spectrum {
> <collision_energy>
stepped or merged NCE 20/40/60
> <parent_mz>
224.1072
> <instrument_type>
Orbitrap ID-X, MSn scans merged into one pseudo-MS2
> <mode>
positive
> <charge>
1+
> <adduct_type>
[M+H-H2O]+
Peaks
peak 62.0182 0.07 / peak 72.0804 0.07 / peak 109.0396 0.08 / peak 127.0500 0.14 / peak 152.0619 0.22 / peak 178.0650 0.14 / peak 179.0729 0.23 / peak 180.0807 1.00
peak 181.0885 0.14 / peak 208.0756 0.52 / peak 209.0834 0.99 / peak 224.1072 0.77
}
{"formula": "C15H15NO2", "smiles": "Cc1cccc(Nc2ccccc2C(=O)O)c1C", "name": "mefenamic acid"}
